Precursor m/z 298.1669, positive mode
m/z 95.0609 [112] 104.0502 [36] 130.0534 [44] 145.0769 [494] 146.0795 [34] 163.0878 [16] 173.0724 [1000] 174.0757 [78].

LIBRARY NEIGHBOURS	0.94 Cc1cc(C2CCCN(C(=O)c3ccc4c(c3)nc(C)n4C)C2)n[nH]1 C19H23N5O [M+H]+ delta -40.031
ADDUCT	[M+H]+
FORMULA	C16H19N5O
RDBE	10
SMILES	Cc1nc2cc(C(=O)N(C)Cc3nccn3C)ccc2n1C
INSTRUMENT	Bruker timsTOF Pro 2
COLLISION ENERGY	40 eV
CCS	176.1
